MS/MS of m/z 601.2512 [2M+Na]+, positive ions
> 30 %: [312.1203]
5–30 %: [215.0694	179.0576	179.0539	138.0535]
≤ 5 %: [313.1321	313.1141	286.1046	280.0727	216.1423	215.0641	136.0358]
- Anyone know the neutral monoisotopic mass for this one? 289.1314
- Anyone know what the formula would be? C16H19NO4
- Major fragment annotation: 312.1203 C16H19NNaO4+, 215.0694 C13H11O3+, 138.0535 C5H9NNaO2+, 136.0358 C5H7NNaO2+
- Identify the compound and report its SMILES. N1(C(=O)COc2ccc3c(c2)CCC3)CCCC1C(=O)O
- Name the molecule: 1-[2-(2,3-dihydro-1H-inden-5-yloxy)acetyl]pyrrolidine-2-carboxylic acid
- Which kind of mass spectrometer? Bruker timsTOF Pro 2
- Energy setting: 60 eV
- Collision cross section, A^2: 226.5
